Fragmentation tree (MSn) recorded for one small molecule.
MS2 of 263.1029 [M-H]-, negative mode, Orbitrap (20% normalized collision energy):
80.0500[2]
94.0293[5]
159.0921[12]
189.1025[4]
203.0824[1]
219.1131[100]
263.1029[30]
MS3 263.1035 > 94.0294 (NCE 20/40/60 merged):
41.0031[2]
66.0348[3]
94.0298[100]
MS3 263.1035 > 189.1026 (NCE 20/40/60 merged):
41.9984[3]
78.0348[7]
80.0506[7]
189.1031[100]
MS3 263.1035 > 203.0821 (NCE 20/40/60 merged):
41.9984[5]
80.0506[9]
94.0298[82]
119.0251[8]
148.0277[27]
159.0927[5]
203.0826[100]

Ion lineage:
C13H15N2O4- -(C8H11NO3)-> C5H4NO-
C13H15N2O4- -(C2H2O3)-> C11H13N2O-
C13H15N2O4- -(C2H4O2)-> C11H11N2O2-
1. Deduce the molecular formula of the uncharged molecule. C13H16N2O4
2. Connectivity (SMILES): COc1ccnc(C(=O)NC(CC2CC2)C(=O)O)c1
